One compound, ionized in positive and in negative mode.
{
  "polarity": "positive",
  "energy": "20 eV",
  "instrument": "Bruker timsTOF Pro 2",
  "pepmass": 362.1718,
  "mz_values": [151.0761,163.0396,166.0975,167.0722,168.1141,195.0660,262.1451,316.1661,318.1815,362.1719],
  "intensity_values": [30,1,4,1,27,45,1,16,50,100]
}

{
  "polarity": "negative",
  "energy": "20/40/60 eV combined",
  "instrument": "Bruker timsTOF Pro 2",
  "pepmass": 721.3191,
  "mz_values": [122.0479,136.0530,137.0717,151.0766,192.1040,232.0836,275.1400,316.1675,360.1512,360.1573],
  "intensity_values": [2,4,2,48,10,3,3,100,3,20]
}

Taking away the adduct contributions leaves 361.1645 from 362.1718 as [M+H]+; 361.1632 from 721.3191 as [2M-H]-.
Q: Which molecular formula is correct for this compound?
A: C18H23N3O5
Q: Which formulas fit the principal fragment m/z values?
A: from the [2M-H]- precursor, 360.1573 C18H22N3O5-; 316.1675 C17H22N3O3-; 192.1040 C11H14NO2-; 151.0766 C9H11O2-; 136.0530 C6H6N3O-
Q: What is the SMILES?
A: COc1cc(OC)cc(C(C(=O)O)N2CCCC(c3nc(C)no3)C2)c1
Q: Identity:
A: 2-(3,5-dimethoxyphenyl)-2-[3-(3-methyl-1,2,4-oxadiazol-5-yl)piperidin-1-yl]acetic acid
